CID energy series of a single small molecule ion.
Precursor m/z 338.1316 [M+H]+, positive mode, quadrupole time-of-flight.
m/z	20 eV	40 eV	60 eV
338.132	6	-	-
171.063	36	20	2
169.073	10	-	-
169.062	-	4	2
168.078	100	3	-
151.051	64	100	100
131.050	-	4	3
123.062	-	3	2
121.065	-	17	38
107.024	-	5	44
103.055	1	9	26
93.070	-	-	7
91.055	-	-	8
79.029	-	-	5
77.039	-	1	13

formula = C16H17F2N3O3
smiles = CC(NC(=O)c1cn2c(n1)COCC2)c1cccc(OC(F)F)c1
